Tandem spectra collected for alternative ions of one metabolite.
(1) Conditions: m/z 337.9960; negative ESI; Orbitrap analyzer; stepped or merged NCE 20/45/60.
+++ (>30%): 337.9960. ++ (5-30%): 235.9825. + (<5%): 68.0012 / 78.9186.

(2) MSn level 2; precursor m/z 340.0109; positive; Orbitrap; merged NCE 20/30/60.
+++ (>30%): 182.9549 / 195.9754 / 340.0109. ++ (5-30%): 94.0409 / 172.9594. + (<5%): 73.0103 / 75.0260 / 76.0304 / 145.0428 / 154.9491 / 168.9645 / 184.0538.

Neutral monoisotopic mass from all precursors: 339.0033 from 337.9960 as [M-H]-; 339.0036 from 340.0109 as [M+H]+.
Identify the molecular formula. C13H14BrN3OS. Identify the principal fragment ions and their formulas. from the [M+H]+ precursor, 195.9754 C8H7BrN+. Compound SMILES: CC(=NNC1=NC(=O)C(CC)S1)c1ccc(Br)cc1.
